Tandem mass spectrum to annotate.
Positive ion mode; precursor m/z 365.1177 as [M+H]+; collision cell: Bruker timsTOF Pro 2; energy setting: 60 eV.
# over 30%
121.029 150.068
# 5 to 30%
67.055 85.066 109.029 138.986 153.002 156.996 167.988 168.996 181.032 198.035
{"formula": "C17H20N2O5S", "smiles": "O=S(Cc1noc(C2CCOCC2)n1)c1ccc2c(c1)OCCCO2"}
